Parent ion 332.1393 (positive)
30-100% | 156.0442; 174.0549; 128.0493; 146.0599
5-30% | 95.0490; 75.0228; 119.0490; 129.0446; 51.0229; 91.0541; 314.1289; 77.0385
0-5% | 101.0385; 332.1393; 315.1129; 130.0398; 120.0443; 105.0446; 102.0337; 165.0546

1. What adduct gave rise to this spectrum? [M+H]+
2. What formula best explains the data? C20H17N3O2
3. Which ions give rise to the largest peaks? 174.0549 C10H8NO2+, 156.0442 C10H6NO+, 146.0599 C9H8NO+, 128.0493 C9H6N+, 75.0228 C6H3+
4. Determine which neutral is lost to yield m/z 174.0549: C10H10N2
5. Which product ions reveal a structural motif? 91.0541 = benzyl/tropylium, 77.0385 = phenyl
6. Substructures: amide, benzene ring, pyridine
7. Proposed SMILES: NC(=O)c1cccc2c1CCCN2C(=O)c1cccc2cccnc12
8. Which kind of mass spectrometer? Orbitrap ID-X, MSn scans merged into one pseudo-MS2
9. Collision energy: stepped or merged NCE 20/30/40/60
